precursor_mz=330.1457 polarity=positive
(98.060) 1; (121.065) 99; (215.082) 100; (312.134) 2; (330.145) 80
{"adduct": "[M+H]+", "neutral_mass": "329.1376", "candidate_formulas": "C17H19N3O4 (+2.6 ppm), C22H19NO2 (-9.6 ppm), C10H24N3O7P (+9.8 ppm); 47 CHNOPSFCl formulas within 10 ppm", "formula": "C17H19N3O4", "fragments": "215.082 C12H11N2O2+, 121.065 C8H9O+", "smiles": "COc1ccc(Cn2cc(C(=O)N3CCC(C(=O)O)C3)cn2)cc1", "instrument": "Bruker timsTOF Pro 2", "collision_energy": "20 eV", "ccs": "181.8"}
